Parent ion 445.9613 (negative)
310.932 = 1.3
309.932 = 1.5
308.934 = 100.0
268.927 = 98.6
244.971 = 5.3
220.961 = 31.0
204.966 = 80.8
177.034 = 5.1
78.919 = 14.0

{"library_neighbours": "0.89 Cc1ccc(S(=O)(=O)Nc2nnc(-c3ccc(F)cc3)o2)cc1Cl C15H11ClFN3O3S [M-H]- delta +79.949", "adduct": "[M-H]-", "formula": "C18H11BrFN3O3S", "precursor_ion": "C18H10BrFN3O3S-", "smiles": "O=S(=O)(Nc1nnc(-c2ccc(F)cc2)o1)c1ccc2cc(Br)ccc2c1", "instrument": "Bruker timsTOF Pro 2", "collision_energy": "40 eV", "ccs": "196.1"}
